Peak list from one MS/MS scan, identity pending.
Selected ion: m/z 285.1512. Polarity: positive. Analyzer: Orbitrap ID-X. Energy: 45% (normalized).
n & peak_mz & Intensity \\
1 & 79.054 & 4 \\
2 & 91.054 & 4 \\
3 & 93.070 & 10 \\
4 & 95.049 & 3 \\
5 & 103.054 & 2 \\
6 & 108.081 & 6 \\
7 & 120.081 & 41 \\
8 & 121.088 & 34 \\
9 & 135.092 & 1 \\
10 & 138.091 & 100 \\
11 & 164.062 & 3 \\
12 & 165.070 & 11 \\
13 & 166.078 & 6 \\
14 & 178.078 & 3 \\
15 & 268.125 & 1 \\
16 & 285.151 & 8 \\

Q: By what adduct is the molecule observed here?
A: [M+H]+
Q: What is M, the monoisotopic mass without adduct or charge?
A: 284.1437
Q: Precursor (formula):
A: C16H18FN4+
Q: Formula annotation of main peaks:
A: 178.078 C9H9FN3+, 166.078 C8H9FN3+, 164.062 C8H7FN3+, 120.081 C8H10N+, 108.081 C7H10N+, 91.054 C7H7+
Q: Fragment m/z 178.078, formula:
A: C9H9FN3+
Q: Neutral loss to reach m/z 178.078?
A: C7H9N
Q: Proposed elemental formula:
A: C16H17FN4
Q: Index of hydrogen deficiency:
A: 10
Q: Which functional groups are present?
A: aniline nitrogen; benzene ring; pyridine; imidazole; aryl fluoride
Q: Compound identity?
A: N-[(5,6-dimethylpyridin-2-yl)methyl]-6-fluoro-1-methyl-1H-1,3-benzodiazol-2-amine
Q: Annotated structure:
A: Cc1ccc(CNc2nc3ccc(F)cc3n2C)nc1C
